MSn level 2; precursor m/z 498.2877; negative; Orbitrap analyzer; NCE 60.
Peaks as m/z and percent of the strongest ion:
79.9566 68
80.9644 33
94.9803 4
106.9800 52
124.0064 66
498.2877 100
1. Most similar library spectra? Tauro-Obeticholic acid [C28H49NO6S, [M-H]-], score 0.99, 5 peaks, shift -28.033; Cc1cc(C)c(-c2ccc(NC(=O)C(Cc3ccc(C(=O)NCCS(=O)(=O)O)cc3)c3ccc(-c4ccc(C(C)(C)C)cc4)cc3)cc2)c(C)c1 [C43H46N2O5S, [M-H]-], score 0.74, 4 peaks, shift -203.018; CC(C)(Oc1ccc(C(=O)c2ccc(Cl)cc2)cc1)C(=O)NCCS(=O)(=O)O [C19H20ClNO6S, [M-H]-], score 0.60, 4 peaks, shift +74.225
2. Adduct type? [M-H]-
3. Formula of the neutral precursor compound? C26H45NO6S
4. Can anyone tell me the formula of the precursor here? C26H44NO6S-
5. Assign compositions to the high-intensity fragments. 124.0064 C2H6NO3S-, 106.9800 C2H3O3S-, 94.9803 CH3O3S-, 80.9644 HO3S-, 79.9566 O3S-
6. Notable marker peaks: 124.0064 = taurine; 79.9566 = SO3 radical anion
7. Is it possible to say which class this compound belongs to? Bile acids, alcohols and derivatives
8. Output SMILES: CC(CCC(=O)NCCS(=O)(=O)O)C1CCC2C3C(O)CC4CC(O)CCC4(C)C3CCC12C
9. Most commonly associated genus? Homo
